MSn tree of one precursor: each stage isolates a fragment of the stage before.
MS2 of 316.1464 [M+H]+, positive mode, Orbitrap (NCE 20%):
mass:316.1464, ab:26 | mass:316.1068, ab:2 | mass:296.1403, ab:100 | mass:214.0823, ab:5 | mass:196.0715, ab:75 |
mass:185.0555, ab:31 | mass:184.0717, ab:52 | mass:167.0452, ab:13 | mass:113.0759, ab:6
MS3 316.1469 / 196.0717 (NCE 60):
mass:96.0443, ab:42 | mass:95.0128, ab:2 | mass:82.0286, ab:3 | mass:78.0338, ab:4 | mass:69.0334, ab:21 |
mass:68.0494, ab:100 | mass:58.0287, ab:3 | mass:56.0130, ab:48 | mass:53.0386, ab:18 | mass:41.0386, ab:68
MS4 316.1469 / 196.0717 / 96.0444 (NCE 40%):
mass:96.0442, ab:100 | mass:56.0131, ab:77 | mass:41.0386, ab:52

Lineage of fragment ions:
C14H20F2N3O3+, minus C6H10F2 gives C8H10N3O3+, minus C3H4N2O2 gives C5H6NO+
Q: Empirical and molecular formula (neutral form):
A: C14H19F2N3O3
Q: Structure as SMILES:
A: O=C1NC(=O)C2CN(C(=O)NCC3CCCCC3(F)F)CC12
